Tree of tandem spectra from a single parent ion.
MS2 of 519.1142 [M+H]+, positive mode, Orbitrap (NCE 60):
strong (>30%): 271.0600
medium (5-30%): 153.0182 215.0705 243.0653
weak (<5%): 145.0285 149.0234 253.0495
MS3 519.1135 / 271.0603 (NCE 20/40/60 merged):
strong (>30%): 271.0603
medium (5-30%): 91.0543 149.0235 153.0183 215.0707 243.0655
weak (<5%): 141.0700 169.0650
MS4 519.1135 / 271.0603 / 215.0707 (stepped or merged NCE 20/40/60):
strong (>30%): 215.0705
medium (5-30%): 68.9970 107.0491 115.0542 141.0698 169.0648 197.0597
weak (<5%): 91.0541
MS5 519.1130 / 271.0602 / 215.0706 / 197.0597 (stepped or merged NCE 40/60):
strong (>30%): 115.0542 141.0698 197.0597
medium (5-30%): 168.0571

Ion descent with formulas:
C24H23O13+, minus C9H12O8 gives C15H11O5+, minus C2O2 gives C13H11O3+, minus H2O gives C13H9O2+
1. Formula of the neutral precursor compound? C24H22O13
2. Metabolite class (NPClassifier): Shikimates and Phenylpropanoids / Isoflavonoids / Isoflavones
3. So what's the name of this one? Malonylgenistin
4. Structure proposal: O=C(O)CC(=O)OCC1OC(Oc2cc(O)c3c(=O)c(-c4ccc(O)cc4)coc3c2)C(O)C(O)C1O
